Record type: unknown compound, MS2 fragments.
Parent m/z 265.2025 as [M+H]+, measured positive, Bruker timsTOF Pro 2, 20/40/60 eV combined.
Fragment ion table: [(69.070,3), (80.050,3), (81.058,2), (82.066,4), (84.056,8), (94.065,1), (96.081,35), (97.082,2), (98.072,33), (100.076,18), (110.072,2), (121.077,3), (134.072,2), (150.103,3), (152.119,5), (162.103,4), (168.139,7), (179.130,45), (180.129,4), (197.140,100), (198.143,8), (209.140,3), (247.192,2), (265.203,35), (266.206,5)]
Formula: C14H24N4O
Smiles: CC(C)=CCN1CCCC(O)(Cc2nncn2C)C1
